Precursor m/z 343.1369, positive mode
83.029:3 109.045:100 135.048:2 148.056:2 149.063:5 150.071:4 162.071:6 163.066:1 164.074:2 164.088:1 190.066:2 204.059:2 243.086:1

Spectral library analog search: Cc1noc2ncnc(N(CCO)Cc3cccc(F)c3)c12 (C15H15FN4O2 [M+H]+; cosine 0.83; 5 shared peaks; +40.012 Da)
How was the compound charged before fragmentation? [M+H]+
Based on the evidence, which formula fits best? C18H16F2N4O
Precursor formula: C18H17F2N4O+
For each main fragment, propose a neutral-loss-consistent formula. 109.045 C7H6F+
Any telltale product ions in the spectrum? 109.045 = fluorobenzyl
Common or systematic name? N-(2-fluorobenzyl)-1-(5-fluoro-2-methylphenyl)-5-methyl-1H-1,2,3-triazole-4-carboxamide
Identify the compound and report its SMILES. Cc1ccc(F)cc1-n1nnc(C(=O)NCc2ccccc2F)c1C
Instrument: Orbitrap ID-X
CE: NCE 60
